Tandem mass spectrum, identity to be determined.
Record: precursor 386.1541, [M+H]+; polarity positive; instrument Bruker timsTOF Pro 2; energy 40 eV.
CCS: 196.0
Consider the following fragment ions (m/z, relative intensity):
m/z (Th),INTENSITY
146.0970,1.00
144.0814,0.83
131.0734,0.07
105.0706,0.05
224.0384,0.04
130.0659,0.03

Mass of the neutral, [M+H]+ basis: 386.1541 - 1.0073 = 385.1468 Da
formula_candidates=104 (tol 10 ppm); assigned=C20H23N3O3S; error=+2.1 ppm; rdbe=11
Annotated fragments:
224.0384 C10H10NO3S+, loss of C10H14N2
146.0970 C10H12N+, loss of C10H12N2O3S
144.0814 C10H10N+, loss of C10H14N2O3S
131.0734 C9H9N+, loss of C11H15N2O3S
105.0706 C8H9+, loss of C12H15N3O3S
Proposed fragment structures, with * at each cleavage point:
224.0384 *C(=O)c1cc2c(c(S(N)(=O)=O)c1)CCC2
146.0970 *C1CN(C)Cc2ccccc21
144.0814 *C1CN(C)Cc2ccccc21
131.0734 *C1CN(*)Cc2ccccc21
Record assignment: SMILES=CN1Cc2ccccc2C(NC(=O)c2cc3c(c(S(N)(=O)=O)c2)CCC3)C1; formula=C20H23N3O3S
